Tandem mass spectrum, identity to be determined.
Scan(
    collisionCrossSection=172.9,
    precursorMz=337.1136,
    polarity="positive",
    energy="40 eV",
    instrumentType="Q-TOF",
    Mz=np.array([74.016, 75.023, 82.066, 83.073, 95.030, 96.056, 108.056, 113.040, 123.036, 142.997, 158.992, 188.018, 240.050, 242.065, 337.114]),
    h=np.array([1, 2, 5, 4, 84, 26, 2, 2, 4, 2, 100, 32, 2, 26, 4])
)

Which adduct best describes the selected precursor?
[M+H]+
Give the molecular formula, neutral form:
C15H17FN4O2S
Structure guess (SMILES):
O=S(=O)(c1cccc(F)c1)N1CCC(Nc2cccnn2)CC1
